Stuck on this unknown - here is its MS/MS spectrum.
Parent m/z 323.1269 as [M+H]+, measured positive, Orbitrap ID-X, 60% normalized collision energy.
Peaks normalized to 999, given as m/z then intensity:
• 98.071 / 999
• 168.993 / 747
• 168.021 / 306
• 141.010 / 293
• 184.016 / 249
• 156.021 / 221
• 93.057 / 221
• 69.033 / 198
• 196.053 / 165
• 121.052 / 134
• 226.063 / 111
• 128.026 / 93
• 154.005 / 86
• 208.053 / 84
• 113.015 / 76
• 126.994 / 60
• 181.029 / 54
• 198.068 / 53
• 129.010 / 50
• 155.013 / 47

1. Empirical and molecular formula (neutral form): C15H19ClN4O2
2. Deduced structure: COc1ccc(Cl)cc1NC(=O)C(C)Cn1nc(C)nc1C
